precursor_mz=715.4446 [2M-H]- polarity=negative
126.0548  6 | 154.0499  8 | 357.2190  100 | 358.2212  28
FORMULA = C21H30N2O3
FRAGMENTS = 357.2190 C21H29N2O3-, 154.0499 C7H8NO3-, 126.0548 C6H8NO2-
SMILES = Cc1ccc(CCC2CCN(C(=O)CN3CCCC3C(=O)O)CC2)cc1
INSTRUMENT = Bruker timsTOF Pro 2
COLLISION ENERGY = 40 eV
CCS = 271.3
